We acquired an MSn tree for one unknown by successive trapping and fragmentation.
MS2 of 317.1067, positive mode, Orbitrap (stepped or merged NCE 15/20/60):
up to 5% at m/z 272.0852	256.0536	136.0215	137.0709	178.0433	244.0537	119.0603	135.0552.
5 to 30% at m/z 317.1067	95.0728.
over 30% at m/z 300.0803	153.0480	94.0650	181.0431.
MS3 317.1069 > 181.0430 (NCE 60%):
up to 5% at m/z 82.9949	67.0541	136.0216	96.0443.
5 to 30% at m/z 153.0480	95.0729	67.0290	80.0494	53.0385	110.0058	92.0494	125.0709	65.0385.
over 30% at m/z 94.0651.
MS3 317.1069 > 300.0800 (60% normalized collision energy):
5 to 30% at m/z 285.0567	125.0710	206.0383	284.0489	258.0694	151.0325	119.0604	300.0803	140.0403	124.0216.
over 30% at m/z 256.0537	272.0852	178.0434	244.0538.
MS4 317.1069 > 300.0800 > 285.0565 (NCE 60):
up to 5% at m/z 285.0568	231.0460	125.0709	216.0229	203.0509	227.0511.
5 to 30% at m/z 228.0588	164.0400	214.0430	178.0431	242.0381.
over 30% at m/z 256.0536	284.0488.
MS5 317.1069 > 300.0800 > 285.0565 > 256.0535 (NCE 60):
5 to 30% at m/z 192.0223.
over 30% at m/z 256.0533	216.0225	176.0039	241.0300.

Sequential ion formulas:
C15H17N4O2S+ -(C7H8N2O)-> C8H9N2OS+
C15H17N4O2S+ -(H3N)-> C15H14N3O2S+ -(CH3)-> C14H11N3O2S+ -(CHO)-> C13H10N3OS+
{"adduct": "[M+H]+", "formula": "C15H16N4O2S", "name": "N-(3-cyano-4,5-dimethyl-2-furyl)-2-[(4,6-dimethyl-2-pyrimidinyl)sulfanyl]acetamide", "smiles": "Cc1cc(C)nc(SCC(=O)Nc2oc(C)c(C)c2C#N)n1"}
